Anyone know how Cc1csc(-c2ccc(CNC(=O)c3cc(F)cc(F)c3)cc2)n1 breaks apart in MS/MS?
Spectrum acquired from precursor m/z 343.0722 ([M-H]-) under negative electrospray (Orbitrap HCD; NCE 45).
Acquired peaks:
mz_values = { 70.9954,93.0139,113.0201,157.0098,174.0374,229.0428 };
intensity_values = { 5,23,100,3,6,7 };
